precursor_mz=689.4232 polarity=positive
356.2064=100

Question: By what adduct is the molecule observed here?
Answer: [2M+Na]+
Question: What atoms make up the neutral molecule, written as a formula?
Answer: C17H27N5O2
Question: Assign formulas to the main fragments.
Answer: 356.2064 C17H27N5NaO2+
Question: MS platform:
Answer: Bruker timsTOF Pro 2
Question: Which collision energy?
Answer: 40 eV
Question: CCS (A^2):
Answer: 255.9
